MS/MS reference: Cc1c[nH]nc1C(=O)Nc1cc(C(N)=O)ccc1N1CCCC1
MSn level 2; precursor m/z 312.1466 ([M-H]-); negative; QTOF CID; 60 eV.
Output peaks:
# DOMINANT, > 30 %
81.047 [C4H5N2-],160.051 [C8H6N3O-]
# INTERMEDIATE, 5–30 %
117.045 [C7H5N2-],142.041 [C8H4N3-],155.048 [C11H7O-],183.044,188.080,198.054
# MINOR, ≤ 5 %
82.044,119.049,171.056 [C10H7N2O-],174.064,226.054
